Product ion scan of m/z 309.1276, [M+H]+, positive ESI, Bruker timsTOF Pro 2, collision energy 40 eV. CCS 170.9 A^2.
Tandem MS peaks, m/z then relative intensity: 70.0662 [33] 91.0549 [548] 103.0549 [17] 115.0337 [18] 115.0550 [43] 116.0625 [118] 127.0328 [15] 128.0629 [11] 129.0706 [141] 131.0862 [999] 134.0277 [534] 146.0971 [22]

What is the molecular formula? C15H20N2O3S
Which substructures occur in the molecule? amide; sulfonamide; benzene ring
Candidate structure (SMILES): CCC1c2ccccc2CN1C(=O)CN1CCCS1(=O)=O
